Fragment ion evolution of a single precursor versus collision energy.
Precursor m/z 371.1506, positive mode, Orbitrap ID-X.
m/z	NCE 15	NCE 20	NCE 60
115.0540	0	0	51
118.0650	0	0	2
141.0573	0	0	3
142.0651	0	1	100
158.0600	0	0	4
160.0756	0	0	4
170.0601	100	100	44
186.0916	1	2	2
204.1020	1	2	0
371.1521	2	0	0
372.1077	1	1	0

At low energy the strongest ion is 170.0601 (C11H8NO+), but at high energy 142.0651 (C10H8N+) outgrows it.
Adduct: [M+H]+
Fragments: 170.0601 C11H8NO+, 142.0651 C10H8N+
Formula: C22H18N4O2
Smiles: Cn1nc(-c2ccccc2NC(=O)c2ccc(-n3cccc3)cc2)ccc1=O
